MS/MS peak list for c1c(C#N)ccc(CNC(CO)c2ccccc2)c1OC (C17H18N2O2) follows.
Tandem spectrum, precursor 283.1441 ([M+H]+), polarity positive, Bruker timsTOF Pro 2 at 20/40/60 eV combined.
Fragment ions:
• 77.0386 ... 40
• 79.0543 ... 11
• 89.0387 ... 33
• 91.0542 ... 10
• 103.0544 ... 100
• 116.0498 ... 65
• 118.0655 ... 4
• 121.0651 ... 59
• 134.0604 ... 11
• 146.0606 ... 98
• 163.0872 ... 47
• 283.1443 ... 9
Collision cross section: 170.6
